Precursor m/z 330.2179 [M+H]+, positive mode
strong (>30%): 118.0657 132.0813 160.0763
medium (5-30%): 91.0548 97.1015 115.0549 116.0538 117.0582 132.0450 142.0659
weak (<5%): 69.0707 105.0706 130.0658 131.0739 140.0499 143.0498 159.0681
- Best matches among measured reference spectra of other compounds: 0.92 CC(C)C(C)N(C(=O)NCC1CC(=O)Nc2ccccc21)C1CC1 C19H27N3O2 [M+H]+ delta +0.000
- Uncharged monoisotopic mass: 329.2103
- Formulas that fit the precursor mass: C19H27N3O2 (+0.9 ppm), C18H32ClNO2 (-4.7 ppm), C12H24FN9O (+5.6 ppm), C15H23N9 (+9.1 ppm); 19 CHNOPSFCl formulas within 10 ppm
- Formula: C19H27N3O2
- Which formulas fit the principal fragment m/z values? 160.0763 C10H10NO+, 132.0813 C9H10N+, 118.0657 C8H8N+
- Annotated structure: CN(C(=O)NCC1CC(=O)Nc2ccccc21)C1CCCCCC1
- Instrument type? Bruker timsTOF Pro 2
- Which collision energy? 60 eV
- Collision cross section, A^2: 182.9
